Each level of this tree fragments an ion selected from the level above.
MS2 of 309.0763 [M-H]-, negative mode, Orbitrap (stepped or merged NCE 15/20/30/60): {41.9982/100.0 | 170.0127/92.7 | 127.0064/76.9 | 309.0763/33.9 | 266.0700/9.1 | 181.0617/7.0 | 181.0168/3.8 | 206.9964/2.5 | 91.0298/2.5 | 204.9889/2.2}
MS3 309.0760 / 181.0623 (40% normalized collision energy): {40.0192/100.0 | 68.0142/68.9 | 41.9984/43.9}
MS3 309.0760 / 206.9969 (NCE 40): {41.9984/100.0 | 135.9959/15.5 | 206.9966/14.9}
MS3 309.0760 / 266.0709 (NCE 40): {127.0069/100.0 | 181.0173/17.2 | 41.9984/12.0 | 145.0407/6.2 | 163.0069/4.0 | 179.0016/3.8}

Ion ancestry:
C13H14ClN4O3-, minus C5H5ClN2 gives C8H9N2O3-
C13H14ClN4O3-, minus C4H10N2O gives C9H4ClN2O2-
C13H14ClN4O3-, minus CHNO gives C12H13ClN3O2-
1. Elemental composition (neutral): C13H15ClN4O3
2. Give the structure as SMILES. CC(C)N1C(=O)CC(NC(=O)Nc2cncc(Cl)c2)C1=O
